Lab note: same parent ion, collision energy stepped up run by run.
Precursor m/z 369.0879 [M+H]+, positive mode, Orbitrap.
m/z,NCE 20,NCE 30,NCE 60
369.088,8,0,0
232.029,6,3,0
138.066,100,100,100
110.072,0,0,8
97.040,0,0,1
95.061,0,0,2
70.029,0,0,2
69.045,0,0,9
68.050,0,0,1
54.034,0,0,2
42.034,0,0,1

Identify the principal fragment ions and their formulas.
138.066 C6H8N3O+
What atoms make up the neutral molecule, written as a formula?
C16H18Cl2N4O2
Suggested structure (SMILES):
Cc1cc(NC(=O)N2CCOC(c3ccc(Cl)c(Cl)c3)C2)n(C)n1
